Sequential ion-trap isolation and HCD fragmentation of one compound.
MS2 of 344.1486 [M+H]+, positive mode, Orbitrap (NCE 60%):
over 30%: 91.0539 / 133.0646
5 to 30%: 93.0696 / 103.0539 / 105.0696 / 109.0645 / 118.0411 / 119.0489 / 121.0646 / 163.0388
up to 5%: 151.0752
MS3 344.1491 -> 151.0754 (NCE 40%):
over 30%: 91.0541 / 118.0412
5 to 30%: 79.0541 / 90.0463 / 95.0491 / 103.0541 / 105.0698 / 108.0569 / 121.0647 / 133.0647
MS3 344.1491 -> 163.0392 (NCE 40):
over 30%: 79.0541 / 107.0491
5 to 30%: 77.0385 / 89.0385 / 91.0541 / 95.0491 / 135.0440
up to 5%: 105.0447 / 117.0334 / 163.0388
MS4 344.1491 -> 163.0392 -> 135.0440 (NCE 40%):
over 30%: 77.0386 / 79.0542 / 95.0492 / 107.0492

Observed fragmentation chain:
C19H22NO5+ -(C10H11NO3)-> C9H11O2+
C19H22NO5+ -(C10H15NO2)-> C9H7O3+ -(CO)-> C8H7O2+
- What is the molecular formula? C19H21NO5
- Write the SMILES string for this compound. COc1ccc(C(CO)N(C)C(=O)c2cc(C(=O)O)ccc2C)cc1
